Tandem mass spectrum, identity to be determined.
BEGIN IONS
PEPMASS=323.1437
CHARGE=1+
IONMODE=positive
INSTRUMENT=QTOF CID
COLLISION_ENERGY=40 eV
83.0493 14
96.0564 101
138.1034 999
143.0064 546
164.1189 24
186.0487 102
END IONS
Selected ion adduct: [M+H]+
What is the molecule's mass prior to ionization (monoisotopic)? 322.1361
Elemental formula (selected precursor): C16H21ClFN4+
Which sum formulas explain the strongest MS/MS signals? 186.0487 C9H10ClFN+; 143.0064 C7H5ClF+; 138.1034 C7H12N3+
m/z 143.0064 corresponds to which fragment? C7H5ClF+
The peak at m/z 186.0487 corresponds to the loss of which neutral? C7H11N3
MolecularFormula: C16H20ClFN4
Anyone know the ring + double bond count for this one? 8
Groups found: secondary amine; benzene ring; aryl fluoride; aryl chloride
Structure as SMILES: CC(NCc1c(F)cccc1Cl)c1nnc2n1CCCCC2
